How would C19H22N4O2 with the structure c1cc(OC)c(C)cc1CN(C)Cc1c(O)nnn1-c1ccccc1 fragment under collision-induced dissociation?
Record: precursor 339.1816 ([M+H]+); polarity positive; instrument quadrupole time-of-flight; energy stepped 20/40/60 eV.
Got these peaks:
<mzs>77.039 91.055 117.058 120.057 135.081 166.123 174.067</mzs>
<intensities>7 7 9 2 100 3 31</intensities>
Collision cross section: 180.6
